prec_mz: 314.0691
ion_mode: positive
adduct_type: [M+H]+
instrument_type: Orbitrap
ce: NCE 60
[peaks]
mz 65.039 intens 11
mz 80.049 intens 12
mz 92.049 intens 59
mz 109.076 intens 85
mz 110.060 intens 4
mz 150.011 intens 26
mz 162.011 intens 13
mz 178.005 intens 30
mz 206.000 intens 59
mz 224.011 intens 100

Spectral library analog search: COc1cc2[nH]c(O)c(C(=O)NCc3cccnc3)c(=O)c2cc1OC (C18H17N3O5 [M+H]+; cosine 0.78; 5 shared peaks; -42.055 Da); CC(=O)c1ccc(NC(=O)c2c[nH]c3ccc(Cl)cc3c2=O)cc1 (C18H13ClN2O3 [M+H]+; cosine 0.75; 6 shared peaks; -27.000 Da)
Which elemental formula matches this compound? C16H12ClN3O2
Fragmentation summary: 206.000 C10H5ClNO2+; 178.005 C9H5ClNO+; 162.011 C9H5ClN+; 150.011 C8H5ClN+; 109.076 C6H9N2+; 92.049 C6H6N+; 80.049 C5H6N+
2D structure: n1cccc(CNC(=O)c2c[nH]c3ccc(Cl)cc3c2=O)c1
